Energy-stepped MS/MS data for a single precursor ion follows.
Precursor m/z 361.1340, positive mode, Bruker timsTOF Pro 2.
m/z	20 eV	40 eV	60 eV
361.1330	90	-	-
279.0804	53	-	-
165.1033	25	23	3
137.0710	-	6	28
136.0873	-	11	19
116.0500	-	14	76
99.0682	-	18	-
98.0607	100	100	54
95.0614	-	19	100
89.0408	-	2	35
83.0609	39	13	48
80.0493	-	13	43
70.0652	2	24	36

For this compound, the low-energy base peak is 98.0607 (C5H8NO+) and the high-energy base peak is 95.0614 (C5H7N2+).
What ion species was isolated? [M+H]+. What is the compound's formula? C17H20N4O3S. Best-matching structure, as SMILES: Cc1ccc(C#N)cc1S(=O)(=O)NC1CCCOC1c1cnn(C)c1.
